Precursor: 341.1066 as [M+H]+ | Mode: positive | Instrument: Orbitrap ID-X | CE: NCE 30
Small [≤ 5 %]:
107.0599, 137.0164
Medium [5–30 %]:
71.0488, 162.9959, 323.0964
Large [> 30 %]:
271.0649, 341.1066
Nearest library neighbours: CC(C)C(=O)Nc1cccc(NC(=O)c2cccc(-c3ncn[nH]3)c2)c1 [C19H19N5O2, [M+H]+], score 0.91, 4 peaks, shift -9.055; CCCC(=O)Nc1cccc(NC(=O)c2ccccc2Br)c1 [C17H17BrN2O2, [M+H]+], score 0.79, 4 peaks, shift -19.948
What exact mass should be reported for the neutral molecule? 340.0994
What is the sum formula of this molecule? C17H16N4O2S
Which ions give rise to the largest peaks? 323.0964 C17H15N4OS+, 271.0649 C13H11N4OS+, 162.9959 C7H3N2OS+, 137.0164 C6H5N2S+, 107.0599 C6H7N2+, 71.0488 C4H7O+
Proposed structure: n1snc2cc(C(=O)Nc3ccc(NC(=O)CCC)cc3)ccc12
What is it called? N-[4-(butanoylamino)phenyl]-2,1,3-benzothiadiazole-5-carboxamide
